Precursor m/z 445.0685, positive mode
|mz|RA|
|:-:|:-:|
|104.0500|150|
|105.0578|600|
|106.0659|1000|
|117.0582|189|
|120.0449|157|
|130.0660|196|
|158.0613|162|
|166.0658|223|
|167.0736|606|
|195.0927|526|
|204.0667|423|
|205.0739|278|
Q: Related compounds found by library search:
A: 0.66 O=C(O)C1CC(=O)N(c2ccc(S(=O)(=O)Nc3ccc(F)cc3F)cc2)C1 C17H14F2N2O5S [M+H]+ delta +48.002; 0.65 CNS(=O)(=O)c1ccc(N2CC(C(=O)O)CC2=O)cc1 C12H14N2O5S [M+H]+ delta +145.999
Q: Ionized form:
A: [M+H]+
Q: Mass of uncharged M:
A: 444.0603
Q: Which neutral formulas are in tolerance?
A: C18H15F3N2O6S (+2.1 ppm), C9H18ClF4N8O2PS (-5.3 ppm), C16H17FN4O6S2 (+8.7 ppm); 380 CHNOPSFCl formulas within 10 ppm
Q: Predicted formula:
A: C18H15F3N2O6S
Q: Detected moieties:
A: carboxylic acid; lactam; aniline nitrogen; sulfonamide; benzene ring; trifluoromethyl
Q: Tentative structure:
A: O=C(O)C1CC(=O)N(c2ccc(S(=O)(=O)Nc3cccc(OC(F)(F)F)c3)cc2)C1
Q: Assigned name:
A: 5-oxo-1-(4-{[3-(trifluoromethoxy)phenyl]sulfamoyl}phenyl)pyrrolidine-3-carboxylic acid
Q: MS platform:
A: Bruker timsTOF Pro 2
Q: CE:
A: 60 eV
Q: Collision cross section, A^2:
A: 193.5
